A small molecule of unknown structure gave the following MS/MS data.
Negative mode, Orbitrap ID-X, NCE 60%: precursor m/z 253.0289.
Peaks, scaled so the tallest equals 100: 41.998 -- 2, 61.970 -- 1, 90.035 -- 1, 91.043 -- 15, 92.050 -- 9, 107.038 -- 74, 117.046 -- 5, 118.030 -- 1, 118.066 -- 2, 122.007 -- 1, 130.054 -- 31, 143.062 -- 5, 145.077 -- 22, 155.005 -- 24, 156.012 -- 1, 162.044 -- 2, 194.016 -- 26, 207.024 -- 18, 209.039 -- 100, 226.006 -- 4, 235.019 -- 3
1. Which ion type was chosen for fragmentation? [M-H]-
2. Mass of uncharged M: 254.0361
3. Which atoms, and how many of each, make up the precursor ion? C10H9N2O4S-
4. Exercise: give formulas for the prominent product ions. 209.039 C9H9N2O2S-; 194.016 C8H6N2O2S-; 130.054 C8H6N2-
5. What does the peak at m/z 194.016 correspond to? C8H6N2O2S-
6. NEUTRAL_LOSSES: CO2 (carbon dioxide) to 209.039
7. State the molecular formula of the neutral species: C10H10N2O4S
8. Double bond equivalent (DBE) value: 7
9. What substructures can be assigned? carboxylic acid; aniline nitrogen; sulfonamide; benzene ring
10. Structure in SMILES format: O=C(O)CCC1=NS(=O)(=O)c2ccccc2N1
